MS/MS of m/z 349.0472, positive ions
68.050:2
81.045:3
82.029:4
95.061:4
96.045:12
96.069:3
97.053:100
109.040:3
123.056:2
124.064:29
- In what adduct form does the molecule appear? [M+H]+
- Formula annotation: C13H11F3N2O4S
- Which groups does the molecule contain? sulfonamide; benzene ring; pyridine; trifluoromethyl
- In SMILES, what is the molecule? Cn1cc(NS(=O)(=O)c2ccc(OC(F)(F)F)cc2)ccc1=O
- Instrument: Bruker timsTOF Pro 2
- Collision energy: 60 eV
- Collision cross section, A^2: 178.3
